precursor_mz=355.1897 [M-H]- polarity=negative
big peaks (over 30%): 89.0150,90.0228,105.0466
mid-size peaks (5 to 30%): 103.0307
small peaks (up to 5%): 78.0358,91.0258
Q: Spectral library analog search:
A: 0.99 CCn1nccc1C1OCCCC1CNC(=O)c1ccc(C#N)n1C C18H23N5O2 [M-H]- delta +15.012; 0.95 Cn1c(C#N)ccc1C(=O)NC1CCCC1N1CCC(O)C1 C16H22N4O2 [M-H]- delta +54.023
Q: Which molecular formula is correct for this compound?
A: C18H24N6O2
Q: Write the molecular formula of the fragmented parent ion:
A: C18H23N6O2-
Q: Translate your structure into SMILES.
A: c1(=O)n(C)nc(CC2CCCCC2NC(=O)c2ccc(C#N)n2C)n1C
Q: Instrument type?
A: Bruker timsTOF Pro 2
Q: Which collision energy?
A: 60 eV
Q: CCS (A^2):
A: 191.0
